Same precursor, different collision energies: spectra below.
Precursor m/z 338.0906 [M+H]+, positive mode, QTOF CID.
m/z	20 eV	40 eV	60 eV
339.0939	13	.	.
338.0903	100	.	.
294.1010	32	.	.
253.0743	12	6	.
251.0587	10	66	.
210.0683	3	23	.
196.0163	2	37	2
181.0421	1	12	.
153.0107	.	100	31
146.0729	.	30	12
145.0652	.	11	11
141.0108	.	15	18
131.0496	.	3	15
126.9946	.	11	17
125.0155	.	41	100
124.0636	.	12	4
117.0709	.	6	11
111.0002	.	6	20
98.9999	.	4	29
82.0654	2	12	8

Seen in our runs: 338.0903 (C15H17ClN3O4+) tops the low-energy scan, 125.0155 (C7H6Cl+) tops the high-energy scan.
For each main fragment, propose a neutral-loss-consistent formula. 294.1010 C14H17ClN3O2+, 210.0683 C11H13ClNO+, 196.0163 C9H7ClNO2+, 181.0421 C10H10ClO+, 153.0107 C8H6ClO+, 145.0652 C10H9O+, 141.0108 C7H6ClO+, 131.0496 C9H7O+. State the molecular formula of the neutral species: C15H16ClN3O4. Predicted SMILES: c1c(Cl)cccc1OC1CCN(C(=O)Cn2nc(C)oc2=O)C1.
